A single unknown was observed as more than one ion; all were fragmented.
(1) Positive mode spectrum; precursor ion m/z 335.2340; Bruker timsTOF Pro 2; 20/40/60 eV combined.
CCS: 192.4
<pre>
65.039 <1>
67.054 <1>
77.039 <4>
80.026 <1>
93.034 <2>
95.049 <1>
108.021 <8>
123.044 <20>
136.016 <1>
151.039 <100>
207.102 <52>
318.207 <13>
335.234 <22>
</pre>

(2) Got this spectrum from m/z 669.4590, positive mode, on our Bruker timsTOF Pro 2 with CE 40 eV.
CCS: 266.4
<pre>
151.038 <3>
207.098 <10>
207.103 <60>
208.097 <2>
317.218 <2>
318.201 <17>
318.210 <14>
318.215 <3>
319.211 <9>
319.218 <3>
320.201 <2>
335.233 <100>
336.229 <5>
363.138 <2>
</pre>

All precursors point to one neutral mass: 334.2267 from 335.2340 as [M+H]+, 334.2259 from 669.4590 as [2M+H]+.
- Neutral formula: C19H30N2O3
- For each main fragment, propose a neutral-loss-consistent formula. from the [M+H]+ precursor, 318.207 C19H28NO3+, 207.102 C12H15O3+, 151.039 C8H7O3+, 123.044 C7H7O2+, 77.039 C6H5+
- What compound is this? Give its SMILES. C(=O)(c1ccc(OCC(C)C)c(OC)c1)N1CCCC(C(C)N)C1
